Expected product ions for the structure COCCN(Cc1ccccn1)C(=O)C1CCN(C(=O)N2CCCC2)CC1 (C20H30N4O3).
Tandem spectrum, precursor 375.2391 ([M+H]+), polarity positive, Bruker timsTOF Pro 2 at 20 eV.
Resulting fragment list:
# strong
209.129 [C11H17N2O2+]	304.166 [C16H22N3O3+]	375.240 [C20H31N4O3+]
# medium
167.118 [C9H15N2O+]	193.098 [C10H13N2O2+]	260.176 [C15H22N3O+]
# weak
98.060 [C5H8NO+]	272.140 [C15H18N3O2+]
CCS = 185.3
